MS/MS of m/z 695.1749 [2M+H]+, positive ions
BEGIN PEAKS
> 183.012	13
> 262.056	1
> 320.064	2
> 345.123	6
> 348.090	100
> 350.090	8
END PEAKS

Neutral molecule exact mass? 347.0827
Best-fit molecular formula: C17H17NO5S
What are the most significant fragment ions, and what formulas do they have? 348.090 C17H18NO5S+; 183.012 C8H7O3S+
Sum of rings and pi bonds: 10
Give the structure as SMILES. CS(=O)(=O)c1cccc(C(=O)Nc2ccc3c(c2)OCCCO3)c1
What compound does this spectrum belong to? N-(3,4-dihydro-2H-1,5-benzodioxepin-7-yl)-3-methanesulfonylbenzamide
Which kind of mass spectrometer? Bruker timsTOF Pro 2
Collision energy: stepped 20/40/60 eV
Collision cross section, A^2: 259.8
